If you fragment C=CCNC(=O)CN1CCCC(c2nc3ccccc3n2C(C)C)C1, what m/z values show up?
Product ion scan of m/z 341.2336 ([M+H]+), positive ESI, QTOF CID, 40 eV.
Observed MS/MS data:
141.103 = 12%; 145.077 = 70%; 171.093 = 41%; 173.108 = 18%; 185.108 = 15%; 187.124 = 46%; 213.137 = 33%; 214.135 = 100%; 215.142 = 17%; 256.182 = 50%; 299.188 = 23%; 341.235 = 30%
CCS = 185.4
